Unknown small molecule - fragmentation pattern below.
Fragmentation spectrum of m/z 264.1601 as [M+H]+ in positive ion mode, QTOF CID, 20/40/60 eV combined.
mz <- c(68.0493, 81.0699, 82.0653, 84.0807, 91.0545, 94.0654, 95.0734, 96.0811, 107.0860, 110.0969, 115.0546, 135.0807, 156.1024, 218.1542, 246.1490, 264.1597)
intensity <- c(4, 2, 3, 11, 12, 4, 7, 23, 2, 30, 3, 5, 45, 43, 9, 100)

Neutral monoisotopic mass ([M+H]+): 264.1601 - 1.0073 = 263.1528 Da
Entry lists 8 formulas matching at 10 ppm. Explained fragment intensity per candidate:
C15H21NO3 +2.6 ppm, 100%
C9H22N5O2P +6.5 ppm, 90%
C8H18FN7O2 +8.4 ppm, 94%
best_formula=C15H21NO3 ppm_error=+2.6 rdbe=6
Main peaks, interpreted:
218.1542 C14H20NO+, loss of formic acid (or H2O + CO) (CH2O2)
156.1024 C8H14NO2+, loss of C7H8O
110.0969 C7H12N+, loss of C8H10O3
96.0811 C6H10N+, loss of C9H12O3
91.0545 C7H7+, loss of C8H15NO3
Fragmentation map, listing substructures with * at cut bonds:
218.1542 *C1(C)CCN(CCOc2cccc(C)c2)C1
156.1024 *CCN1CCC(C)(C(=O)O)C1
110.0969 *CCN1CCC(*)(C)C1
96.0811 *CN1CCC(*)(C)C1
The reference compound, O=C(O)C1(C)CCN(CCOc2cccc(C)c2)C1, has the formula C15H21NO3.
